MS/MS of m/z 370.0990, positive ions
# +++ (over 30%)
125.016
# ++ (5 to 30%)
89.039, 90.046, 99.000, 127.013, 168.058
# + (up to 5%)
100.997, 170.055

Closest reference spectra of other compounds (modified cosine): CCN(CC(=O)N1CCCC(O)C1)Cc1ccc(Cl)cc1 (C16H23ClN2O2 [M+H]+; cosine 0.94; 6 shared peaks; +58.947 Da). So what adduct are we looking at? [M+H]+. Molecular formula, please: C16H20ClN3O3S. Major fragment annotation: 168.058 C9H11ClN+, 125.016 C7H6Cl+, 90.046 C7H6+, 89.039 C7H5+. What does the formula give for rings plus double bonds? 8. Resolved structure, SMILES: C1CN(S(=O)(=O)c2c(C)noc2C)CCN1Cc1cccc(Cl)c1. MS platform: Bruker timsTOF Pro 2. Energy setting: 60 eV. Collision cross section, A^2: 182.7.
